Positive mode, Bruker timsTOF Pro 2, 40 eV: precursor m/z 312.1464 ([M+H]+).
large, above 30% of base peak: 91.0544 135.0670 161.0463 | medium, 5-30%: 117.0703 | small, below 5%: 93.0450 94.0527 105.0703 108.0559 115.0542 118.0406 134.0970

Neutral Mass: 311.1382
Precursor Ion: C16H18N5O2+
Fragments: 161.0463 C7H5N4O+; 135.0670 C6H7N4+; 91.0544 C7H7+
Diagnostic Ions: 91.0544 = benzyl/tropylium
Formula: C16H17N5O2
Rdbe: 11
Groups: alcohol; urea; benzene ring; pyridine
Smiles: O=C(Nc1nc2ccccn2n1)NC(CO)Cc1ccccc1
